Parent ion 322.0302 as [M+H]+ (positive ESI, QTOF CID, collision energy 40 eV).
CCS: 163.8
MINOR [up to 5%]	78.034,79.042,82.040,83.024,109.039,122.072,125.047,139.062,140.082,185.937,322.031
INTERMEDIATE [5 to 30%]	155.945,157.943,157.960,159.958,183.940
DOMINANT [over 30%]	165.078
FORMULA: C12H12BrN5O
SMILES: Cn1c(NC(=O)c2ccc(Br)cn2)nnc1C1CC1
NAME: 5-bromo-N-(5-cyclopropyl-4-methyl-4H-1,2,4-triazol-3-yl)pyridine-2-carboxamide
